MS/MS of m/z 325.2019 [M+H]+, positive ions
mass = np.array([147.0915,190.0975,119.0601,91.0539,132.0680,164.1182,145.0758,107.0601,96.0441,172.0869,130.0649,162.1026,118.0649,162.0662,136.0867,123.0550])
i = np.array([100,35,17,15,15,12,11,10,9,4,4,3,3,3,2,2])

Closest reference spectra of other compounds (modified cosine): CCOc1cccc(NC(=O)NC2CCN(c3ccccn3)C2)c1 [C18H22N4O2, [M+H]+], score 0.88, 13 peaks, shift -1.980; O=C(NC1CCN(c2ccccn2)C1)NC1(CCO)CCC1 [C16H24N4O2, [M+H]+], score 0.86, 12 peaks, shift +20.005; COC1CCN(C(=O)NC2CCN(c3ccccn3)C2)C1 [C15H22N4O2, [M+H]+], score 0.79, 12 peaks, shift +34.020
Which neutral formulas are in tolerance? C19H32S2 (+0.2 ppm), C19H24N4O (-1.2 ppm), C14H24F4N4 (+2.8 ppm), C16H33FOS2 (-3.3 ppm), C16H25FN4O2 (-4.7 ppm); 12 CHNOPSFCl formulas within 5 ppm
Which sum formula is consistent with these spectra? C19H24N4O
What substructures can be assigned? urea; benzene ring; pyridine; pyrrolidine
Suggested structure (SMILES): c1ccnc(N2CCC(NC(=O)NCCCc3ccccc3)C2)c1
Which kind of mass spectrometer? Orbitrap ID-X
Which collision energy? 60% (normalized)
